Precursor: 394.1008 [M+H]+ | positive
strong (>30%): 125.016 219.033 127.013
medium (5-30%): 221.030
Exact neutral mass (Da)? 393.0914. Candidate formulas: C11H23NO12S (-1.5 ppm), C13H12FN9O5 (-2.6 ppm), C14H24N3O4PS2 (-2.7 ppm), C18H20ClN3O3S (+5.4 ppm); 167 CHNOPSFCl formulas within 10 ppm. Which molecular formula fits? C18H20ClN3O3S. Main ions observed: 219.033 C11H8ClN2O+; 125.016 C7H6Cl+. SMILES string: c1(C(=O)NC2(C(=O)OC)CCSCC2)cnn(Cc2ccccc2Cl)c1. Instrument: Bruker timsTOF Pro 2. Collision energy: 40 eV. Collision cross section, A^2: 192.3.
